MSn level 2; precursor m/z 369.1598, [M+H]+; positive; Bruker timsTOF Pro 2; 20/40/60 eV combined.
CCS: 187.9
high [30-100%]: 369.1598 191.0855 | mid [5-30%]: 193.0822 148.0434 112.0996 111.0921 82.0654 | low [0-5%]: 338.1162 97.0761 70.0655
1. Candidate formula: C16H24N4O4S
2. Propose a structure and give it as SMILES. CNC(=O)c1cccc(NC(=O)CN2CCCN(S(C)(=O)=O)CC2)c1
